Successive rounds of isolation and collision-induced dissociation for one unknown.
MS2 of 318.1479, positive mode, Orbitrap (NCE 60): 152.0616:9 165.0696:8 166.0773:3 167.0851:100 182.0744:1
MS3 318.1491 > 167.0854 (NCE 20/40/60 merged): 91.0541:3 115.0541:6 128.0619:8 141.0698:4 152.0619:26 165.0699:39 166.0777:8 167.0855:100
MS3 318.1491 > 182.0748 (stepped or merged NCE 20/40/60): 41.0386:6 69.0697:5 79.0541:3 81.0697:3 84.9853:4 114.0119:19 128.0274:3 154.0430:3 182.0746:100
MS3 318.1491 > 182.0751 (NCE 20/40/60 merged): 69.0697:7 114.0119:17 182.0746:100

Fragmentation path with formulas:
C21H20NO2+ -(C8H9NO2)-> C13H11+
Q: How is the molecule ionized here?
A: [M+H]+
Q: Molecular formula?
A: C21H19NO2
Q: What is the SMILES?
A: O=C(O)c1ccc(CNCc2ccc(-c3ccccc3)cc2)cc1
